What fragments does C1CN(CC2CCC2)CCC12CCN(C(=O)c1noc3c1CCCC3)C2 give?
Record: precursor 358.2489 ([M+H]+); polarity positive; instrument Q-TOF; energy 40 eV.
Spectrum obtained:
strong (>30%): 167.119 [C9H15N2O+] 358.250 [C21H32N3O2+] 235.181 [C14H23N2O+] 290.188 [C16H24N3O2+]
medium (5-30%): 166.160 [C11H20N+] 153.139 [C9H17N2+] 207.150 [C12H19N2O+]
weak (<5%): 330.219 [C19H28N3O2+]
CCS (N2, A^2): 197.9
